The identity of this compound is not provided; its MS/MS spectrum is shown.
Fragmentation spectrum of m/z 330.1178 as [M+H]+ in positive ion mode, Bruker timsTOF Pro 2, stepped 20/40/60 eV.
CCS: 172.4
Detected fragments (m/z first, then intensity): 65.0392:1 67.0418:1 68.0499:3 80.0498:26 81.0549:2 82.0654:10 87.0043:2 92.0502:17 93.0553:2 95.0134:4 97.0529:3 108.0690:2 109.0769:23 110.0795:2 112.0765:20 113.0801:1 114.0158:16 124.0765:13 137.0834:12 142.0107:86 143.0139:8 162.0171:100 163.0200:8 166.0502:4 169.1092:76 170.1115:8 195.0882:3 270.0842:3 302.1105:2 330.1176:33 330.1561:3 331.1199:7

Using [M+H]+, the arithmetic 330.1178 - 1.0073 gives 329.1105 Da for M.
formula_candidates=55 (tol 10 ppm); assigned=C13H14F3N5O2; error=+1.7 ppm; rdbe=8
Explaining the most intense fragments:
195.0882 C8H11N4O2+, loss of C5H4F3N
162.0171 C6H3F3NO+, loss of C7H12N4O
112.0765 C6H10NO+, loss of C7H5F3N4O
95.0134 C5H3O2+, loss of C8H12F3N5
82.0654 C5H8N+, loss of C8H7F3N4O2
80.0498 C5H6N+, loss of C8H9F3N4O2
Solution: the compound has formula C13H14F3N5O2 and SMILES COC1CN(C(=O)c2c[nH]c(C(F)(F)F)c2)CC1c1c[nH]nn1.
